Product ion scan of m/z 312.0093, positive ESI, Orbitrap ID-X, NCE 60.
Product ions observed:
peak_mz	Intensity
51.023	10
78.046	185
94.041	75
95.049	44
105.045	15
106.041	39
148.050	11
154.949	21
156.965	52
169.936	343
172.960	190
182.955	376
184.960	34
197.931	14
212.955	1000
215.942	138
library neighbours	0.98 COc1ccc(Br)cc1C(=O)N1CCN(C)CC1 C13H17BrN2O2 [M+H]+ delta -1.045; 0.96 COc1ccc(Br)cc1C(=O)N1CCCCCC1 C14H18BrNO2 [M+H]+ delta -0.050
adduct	[M+H]+
formula	C10H10BrN5O2
name	5-bromo-2-methoxy-N-(2-methyltetrazol-5-yl)benzamide
smiles	COc1ccc(Br)cc1C(=O)Nc1nnn(C)n1
